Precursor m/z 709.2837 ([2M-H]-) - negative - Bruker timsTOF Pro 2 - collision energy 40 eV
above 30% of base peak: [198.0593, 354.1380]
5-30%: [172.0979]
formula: C17H25NO5S
precursor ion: C34H49N2O10S2-
groups: carboxylic acid; sulfonamide; benzene ring
smiles: CCc1ccc(CS(=O)(=O)NCC(C(=O)O)C2CCOCC2)cc1
